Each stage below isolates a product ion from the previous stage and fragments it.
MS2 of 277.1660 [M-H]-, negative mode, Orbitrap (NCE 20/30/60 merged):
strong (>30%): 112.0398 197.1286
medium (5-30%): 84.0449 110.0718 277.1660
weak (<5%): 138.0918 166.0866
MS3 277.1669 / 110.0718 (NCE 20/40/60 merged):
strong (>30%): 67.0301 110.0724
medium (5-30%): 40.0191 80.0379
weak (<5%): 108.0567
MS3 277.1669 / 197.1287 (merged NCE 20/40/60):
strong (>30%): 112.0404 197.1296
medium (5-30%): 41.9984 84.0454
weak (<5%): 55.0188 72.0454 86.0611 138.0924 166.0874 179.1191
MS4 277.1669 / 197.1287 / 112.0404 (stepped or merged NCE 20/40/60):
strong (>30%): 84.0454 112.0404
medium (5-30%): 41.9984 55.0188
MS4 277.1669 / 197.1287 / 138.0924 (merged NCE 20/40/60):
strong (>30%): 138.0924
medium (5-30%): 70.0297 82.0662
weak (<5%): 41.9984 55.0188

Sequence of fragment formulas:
C14H21N4O2-, minus C9H13NO2 gives C5H8N3-
C14H21N4O2-, minus C4H4N2 gives C10H17N2O2-, minus C5H11N gives C5H6NO2-
C14H21N4O2-, minus C4H4N2 gives C10H17N2O2-, minus C2H5NO gives C8H12NO-
Formula	C14H22N4O2
Smiles	CN(Cc1ccn[nH]1)C(=O)CCC(=O)NC1CCCC1
